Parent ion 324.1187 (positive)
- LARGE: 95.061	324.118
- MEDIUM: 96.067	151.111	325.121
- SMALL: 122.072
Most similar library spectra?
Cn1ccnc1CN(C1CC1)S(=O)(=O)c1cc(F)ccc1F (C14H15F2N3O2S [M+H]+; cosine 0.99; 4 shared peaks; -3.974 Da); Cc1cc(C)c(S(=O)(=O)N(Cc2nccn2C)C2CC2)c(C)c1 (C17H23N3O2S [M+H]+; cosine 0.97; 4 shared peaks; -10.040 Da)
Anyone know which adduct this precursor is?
[M+H]+
MolecularFormula:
C15H18FN3O2S
Formula, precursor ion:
C15H19FN3O2S+
Output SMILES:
Cc1cc(F)ccc1S(=O)(=O)N(Cc1nccn1C)C1CC1
Instrument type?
Bruker timsTOF Pro 2
Collision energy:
20 eV
CCS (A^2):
167.7
